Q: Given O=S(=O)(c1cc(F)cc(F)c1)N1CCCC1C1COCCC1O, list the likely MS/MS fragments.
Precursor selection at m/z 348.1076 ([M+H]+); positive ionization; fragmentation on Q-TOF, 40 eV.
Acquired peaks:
Big peaks, > 30 %:
113.020 [C6H3F2+], 176.983 [C6H3F2O2S+], 246.040 [C10H10F2NO2S+]
Mid-size peaks, 5–30 %:
83.074 [C5H9N+], 122.097, 141.027
Small peaks, ≤ 5 %:
79.055, 82.066 [C5H8N+], 91.055 [C7H7+], 131.031, 132.992, 134.097, 206.009 [C7H6F2NO2S+]
Collision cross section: 169.6
